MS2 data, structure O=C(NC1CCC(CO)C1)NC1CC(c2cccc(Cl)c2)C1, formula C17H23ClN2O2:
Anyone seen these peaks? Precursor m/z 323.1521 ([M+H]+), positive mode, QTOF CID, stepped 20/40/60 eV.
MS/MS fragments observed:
79.055 [8] "C6H7+"
81.071 [27] "C6H9+"
98.097 [3] "C6H12N+"
116.108 [100] "C6H14NO+"
125.016 [6] "C7H6Cl+"
128.063 [3] "C10H8+"
129.070 [10] "C10H9+"
130.078 [11] "C10H10+"
165.048 [8] "C10H10Cl+"
225.079 [8] "C11H14ClN2O+"
305.142 [4] "C17H22ClN2O+"
323.153 [35] "C17H24ClN2O2+"
CCS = 179.6
